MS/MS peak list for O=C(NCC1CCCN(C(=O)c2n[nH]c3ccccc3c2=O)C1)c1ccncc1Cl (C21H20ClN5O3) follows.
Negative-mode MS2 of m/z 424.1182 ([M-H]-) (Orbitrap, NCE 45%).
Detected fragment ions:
Mass: 41.998 111.996 145.041 155.986 252.091 256.109 267.125 268.109 311.115 311.145 424.118
norm. int.: 312 424 65 22 30 30 24 271 999 20 124
ion: [CNO-] [C5H3ClN-] [C8H5N2O-] - [C12H15ClN3O-] [C14H14N3O2-] [C15H15N4O-] [C15H14N3O2-] [C16H15N4O3-] - [C21H19ClN5O3-]
